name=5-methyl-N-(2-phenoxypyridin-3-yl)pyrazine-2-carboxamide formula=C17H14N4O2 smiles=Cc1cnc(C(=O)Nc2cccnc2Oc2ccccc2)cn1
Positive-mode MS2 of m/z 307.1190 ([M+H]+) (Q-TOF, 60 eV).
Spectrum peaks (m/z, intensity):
mass_to_charge <- c(66.034, 77.038, 93.045, 115.055, 128.049, 130.065, 137.036, 157.077)
intensity <- c(424, 291, 999, 463, 143, 196, 97, 236)
CCS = 174.8
